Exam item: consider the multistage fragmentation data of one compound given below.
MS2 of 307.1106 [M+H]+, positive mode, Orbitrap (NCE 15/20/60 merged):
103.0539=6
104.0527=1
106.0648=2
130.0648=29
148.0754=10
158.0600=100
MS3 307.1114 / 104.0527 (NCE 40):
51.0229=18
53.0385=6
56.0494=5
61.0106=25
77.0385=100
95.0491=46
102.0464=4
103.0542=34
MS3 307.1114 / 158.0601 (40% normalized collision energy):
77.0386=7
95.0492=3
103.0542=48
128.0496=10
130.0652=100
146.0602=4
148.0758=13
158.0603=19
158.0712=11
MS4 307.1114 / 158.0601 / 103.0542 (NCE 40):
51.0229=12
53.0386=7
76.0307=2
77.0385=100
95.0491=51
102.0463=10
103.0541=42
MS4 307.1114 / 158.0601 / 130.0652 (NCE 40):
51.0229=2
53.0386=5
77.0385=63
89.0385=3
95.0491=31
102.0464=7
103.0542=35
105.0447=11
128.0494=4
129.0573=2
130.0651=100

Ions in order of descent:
C15H19N2O3S+, minus C11H9NO3 gives C4H10NS+
C15H19N2O3S+, minus C5H11NO2S gives C10H8NO+, minus C2HNO gives C8H7+
C15H19N2O3S+, minus C5H11NO2S gives C10H8NO+, minus CO gives C9H8N+
What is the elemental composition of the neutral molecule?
C15H18N2O3S
Which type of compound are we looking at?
Organic acids and derivatives > Carboxylic acids and derivatives
Exam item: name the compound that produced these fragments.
EiM08-36790
Which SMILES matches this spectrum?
C(CCSC)(NC(=O)c1ccc2ccn(C)c2c1)C(=O)O
